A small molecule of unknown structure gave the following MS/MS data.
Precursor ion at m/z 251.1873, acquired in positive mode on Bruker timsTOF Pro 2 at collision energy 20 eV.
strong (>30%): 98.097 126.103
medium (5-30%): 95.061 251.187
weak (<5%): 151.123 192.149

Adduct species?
[M+H]+
What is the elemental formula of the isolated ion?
C13H23N4O+
Neutral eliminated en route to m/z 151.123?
C4H8N2O
Identify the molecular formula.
C13H22N4O
Any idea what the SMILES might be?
CN(Cc1nccn1C)C(=O)C1CCCCCN1
